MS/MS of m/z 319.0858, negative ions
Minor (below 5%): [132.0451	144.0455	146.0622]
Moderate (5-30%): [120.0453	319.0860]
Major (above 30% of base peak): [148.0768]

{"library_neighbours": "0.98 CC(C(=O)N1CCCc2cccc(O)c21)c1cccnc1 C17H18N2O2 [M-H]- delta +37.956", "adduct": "[M-H]-", "formula": "C16H17ClN2O3", "precursor_ion": "C16H16ClN2O3-", "smiles": "Cc1noc(Cl)c1CCC(=O)N1CCCc2cccc(O)c21", "name": "3-(5-chloro-3-methyl-1,2-oxazol-4-yl)-1-(8-hydroxy-1,2,3,4-tetrahydroquinolin-1-yl)propan-1-one", "instrument": "Bruker timsTOF Pro 2", "collision_energy": "stepped 20/40/60 eV", "ccs": "171.7"}
